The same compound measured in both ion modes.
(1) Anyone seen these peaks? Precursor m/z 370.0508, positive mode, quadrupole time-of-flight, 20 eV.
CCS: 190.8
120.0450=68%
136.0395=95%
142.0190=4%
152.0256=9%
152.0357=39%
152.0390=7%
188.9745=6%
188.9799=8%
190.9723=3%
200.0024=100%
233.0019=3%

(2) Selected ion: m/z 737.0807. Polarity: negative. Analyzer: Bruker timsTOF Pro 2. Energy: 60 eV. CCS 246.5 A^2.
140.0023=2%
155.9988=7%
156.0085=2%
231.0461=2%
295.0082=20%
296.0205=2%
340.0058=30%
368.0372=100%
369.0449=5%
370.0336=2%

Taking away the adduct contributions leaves 369.0435 from 370.0508 as [M+H]+; 369.0440 from 737.0807 as [2M-H]-.
FORMULA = C16H16ClNO5S
FRAGMENTS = from the [2M-H]- precursor, 368.0372 C16H15ClNO5S-, 340.0058 C14H11ClNO5S-
SMILES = c1(Cl)cc(S(=O)(=O)Nc2cccc(C(=O)O)c2)c(OCC)cc1C
